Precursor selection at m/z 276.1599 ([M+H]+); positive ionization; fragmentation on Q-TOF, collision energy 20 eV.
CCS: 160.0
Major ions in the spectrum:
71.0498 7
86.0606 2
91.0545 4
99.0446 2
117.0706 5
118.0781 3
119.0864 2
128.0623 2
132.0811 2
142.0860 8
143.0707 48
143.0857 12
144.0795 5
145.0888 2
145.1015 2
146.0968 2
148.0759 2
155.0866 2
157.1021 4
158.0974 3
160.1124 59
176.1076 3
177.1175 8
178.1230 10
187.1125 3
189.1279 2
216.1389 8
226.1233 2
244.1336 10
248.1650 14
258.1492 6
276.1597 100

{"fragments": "248.1650 C15H22NO2+, 160.1124 C11H14N+, 143.0707 C7H11O3+", "formula": "C16H21NO3", "rdbe": "7", "groups": "amide, methoxy, benzene ring, morpholine", "smiles": "COC1(C(=O)N2CCOC(C)(c3ccccc3)C2)CC1"}
